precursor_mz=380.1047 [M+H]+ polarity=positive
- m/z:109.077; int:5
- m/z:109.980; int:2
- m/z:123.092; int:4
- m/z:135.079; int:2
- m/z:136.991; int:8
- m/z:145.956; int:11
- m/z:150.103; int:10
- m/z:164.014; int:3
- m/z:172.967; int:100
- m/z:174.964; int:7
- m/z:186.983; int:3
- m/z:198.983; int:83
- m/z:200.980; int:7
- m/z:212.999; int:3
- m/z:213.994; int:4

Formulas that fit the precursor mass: C11H17N5O10 (-0.3 ppm), C17H19Cl2N5O (+2.0 ppm), C20H17ClF3NO (+6.2 ppm); 142 CHNOPSFCl formulas within 10 ppm
Which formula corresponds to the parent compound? C17H19Cl2N5O
SMILES: Cc1n[nH]c(C)c1C1COCCN1Cc1cn2cc(Cl)cc(Cl)c2n1
Instrument: Bruker timsTOF Pro 2
CE: 60 eV
CCS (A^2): 186.9
